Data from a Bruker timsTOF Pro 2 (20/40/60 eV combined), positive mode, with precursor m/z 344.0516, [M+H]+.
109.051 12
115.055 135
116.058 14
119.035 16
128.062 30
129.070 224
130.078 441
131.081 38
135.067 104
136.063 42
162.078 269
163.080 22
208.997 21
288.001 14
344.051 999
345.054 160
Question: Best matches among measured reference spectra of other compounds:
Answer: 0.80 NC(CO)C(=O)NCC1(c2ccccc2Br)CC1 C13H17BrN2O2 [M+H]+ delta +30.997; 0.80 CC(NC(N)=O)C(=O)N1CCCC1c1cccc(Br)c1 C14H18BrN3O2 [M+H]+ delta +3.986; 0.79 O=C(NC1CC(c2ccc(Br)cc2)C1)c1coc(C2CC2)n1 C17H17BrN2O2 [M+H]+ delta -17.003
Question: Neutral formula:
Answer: C15H14BrN5
Question: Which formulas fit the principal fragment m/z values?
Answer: 162.078 C7H8N5+; 136.063 C5H6N5+; 130.078 C10H10+; 129.070 C10H9+; 115.055 C9H7+
Question: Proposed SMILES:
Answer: CC1Cc2ccc(Br)cc2CN1c1ncnc2[nH]ncc12
Question: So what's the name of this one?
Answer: 7-bromo-3-methyl-2-{1H-pyrazolo[3,4-d]pyrimidin-4-yl}-1,2,3,4-tetrahydroisoquinoline
